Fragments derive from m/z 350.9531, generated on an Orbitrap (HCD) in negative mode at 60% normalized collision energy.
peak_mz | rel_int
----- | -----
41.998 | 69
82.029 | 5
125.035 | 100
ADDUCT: [M+Cl]-
NEUTRAL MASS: 315.9840
PRECURSOR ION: C12H10Cl3N2O2S-
FRAGMENTS: 125.035 C5H5N2O2-; 41.998 CNO-
DIAGNOSTIC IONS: 41.998 = cyanate
FORMULA: C12H10Cl2N2O2S
RDBE: 8
GROUPS: thioether; benzene ring; pyrimidine; aryl chloride
SMILES: c1(Cl)ccc(CSCc2cc(=O)[nH]c(=O)[nH]2)cc1Cl
NAME: 6-{[(3,4-dichlorobenzyl)sulfanyl]methyl}-2,4(1H,3H)-pyrimidinedione
